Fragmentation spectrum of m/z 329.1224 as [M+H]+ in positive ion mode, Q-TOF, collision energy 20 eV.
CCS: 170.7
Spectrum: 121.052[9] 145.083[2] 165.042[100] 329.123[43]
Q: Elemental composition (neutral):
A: C14H15F3N4O2
Q: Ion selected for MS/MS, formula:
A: C14H16F3N4O2+
Q: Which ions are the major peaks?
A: 165.042 C6H5N4O2+
Q: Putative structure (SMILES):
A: O=c1onc(-c2ncccn2)n1CC1CCC(C(F)(F)F)CC1
Q: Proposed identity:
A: 3-(pyrimidin-2-yl)-4-{[4-(trifluoromethyl)cyclohexyl]methyl}-4,5-dihydro-1,2,4-oxadiazol-5-one
